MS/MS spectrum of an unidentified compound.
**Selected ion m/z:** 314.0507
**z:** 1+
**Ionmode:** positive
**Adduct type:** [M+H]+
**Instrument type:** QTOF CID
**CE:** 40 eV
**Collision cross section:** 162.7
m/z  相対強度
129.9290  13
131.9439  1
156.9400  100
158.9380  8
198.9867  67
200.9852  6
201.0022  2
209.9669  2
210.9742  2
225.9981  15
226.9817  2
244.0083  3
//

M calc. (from [M+H]+): 314.0507 - 1.0073 = 313.0434 Da
The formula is C12H16BrN3O2 (+2.7 ppm, RDBE 6).
The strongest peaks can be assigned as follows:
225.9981 C8H9BrN3+, loss of C4H8O2
198.9867 C7H8BrN2+, loss of C5H9NO2
156.9400 C4H2BrN2+, loss of C8H15NO2
Annotated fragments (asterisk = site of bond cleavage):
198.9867 *c1nc(C(C)C)ncc1Br
156.9400 *c1ncc(Br)c(*)n1
Solution: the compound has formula C12H16BrN3O2 and SMILES C=CC(CO)NC(=O)c1nc(C(C)C)ncc1Br.
Stereochemistry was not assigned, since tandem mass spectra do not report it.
